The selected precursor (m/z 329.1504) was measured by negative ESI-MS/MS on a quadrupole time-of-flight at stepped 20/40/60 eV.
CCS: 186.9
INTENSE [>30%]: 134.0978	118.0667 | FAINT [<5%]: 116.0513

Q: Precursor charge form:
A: [M-H]-
Q: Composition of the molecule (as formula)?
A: C18H22N2O4
Q: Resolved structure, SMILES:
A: COC(=O)c1cc(CNC(=O)C(c2ccncc2)C(C)C)oc1C
